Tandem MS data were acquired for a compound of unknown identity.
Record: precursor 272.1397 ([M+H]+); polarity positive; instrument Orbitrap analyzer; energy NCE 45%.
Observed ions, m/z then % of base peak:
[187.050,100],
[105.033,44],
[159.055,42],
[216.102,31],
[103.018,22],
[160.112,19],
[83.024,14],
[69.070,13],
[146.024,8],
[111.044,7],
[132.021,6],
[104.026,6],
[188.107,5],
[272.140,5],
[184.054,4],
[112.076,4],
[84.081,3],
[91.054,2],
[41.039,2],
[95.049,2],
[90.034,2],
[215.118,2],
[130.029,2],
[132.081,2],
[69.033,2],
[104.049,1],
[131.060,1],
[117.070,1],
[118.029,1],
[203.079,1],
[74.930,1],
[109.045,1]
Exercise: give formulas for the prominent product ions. 187.050 C10H7N2O2+, 160.112 C11H14N+, 159.055 C9H7N2O+, 105.033 C7H5O+, 103.018 C7H3O+. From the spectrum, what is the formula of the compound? C15H17N3O2. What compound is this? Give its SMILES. Cc1noc(-c2ccc(C(=O)N3CCCCC3)cc2)n1.
